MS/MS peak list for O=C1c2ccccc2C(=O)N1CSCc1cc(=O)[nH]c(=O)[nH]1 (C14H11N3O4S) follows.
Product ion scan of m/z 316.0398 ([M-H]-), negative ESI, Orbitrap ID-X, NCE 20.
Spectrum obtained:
{"peaks": {"125.0349": [100.0, "C5H5N2O2-"],"146.0239": 4.2,"169.0069": [6.3, "C6H5N2O2S-"],"255.0401": 18.3,"316.0387": [3.0, "C14H10N3O4S-"]}}
